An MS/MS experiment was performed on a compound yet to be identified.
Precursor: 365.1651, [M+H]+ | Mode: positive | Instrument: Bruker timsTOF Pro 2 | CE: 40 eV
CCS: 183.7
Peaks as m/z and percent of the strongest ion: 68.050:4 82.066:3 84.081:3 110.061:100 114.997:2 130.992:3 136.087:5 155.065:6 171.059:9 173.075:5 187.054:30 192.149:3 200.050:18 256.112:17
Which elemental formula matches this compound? C17H24N4O3S
Structure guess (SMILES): c1c(S(=O)(=O)N2CCC(Oc3ccc(C)nc3)C2)ncn1CC(C)C
What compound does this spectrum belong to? 2-methyl-5-[(1-{[1-(2-methylpropyl)-1H-imidazol-4-yl]sulfonyl}pyrrolidin-3-yl)oxy]pyridine
